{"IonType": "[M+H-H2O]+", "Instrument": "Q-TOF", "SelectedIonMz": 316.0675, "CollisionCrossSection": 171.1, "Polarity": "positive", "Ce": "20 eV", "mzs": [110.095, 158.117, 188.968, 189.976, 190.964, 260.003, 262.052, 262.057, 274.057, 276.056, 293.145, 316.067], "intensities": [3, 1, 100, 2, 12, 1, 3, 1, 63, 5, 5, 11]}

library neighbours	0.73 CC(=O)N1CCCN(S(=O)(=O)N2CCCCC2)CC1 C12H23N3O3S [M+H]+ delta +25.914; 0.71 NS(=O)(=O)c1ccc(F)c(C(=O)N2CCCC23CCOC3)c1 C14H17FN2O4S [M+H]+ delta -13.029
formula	C13H19NO5S2
smiles	CC(C)CN(CCC(=O)O)C(=O)c1ccc(S(C)(=O)=O)s1
